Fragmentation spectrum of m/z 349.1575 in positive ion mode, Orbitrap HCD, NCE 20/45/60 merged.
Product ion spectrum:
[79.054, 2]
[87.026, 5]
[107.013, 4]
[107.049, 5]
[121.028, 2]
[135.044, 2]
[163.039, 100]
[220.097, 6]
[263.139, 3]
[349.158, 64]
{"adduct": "[M+H]+", "formula": "C18H24N2O3S", "smiles": "O=C(c1cccc2c1OCCO2)N1CCCN(C2CCSC2)CC1"}
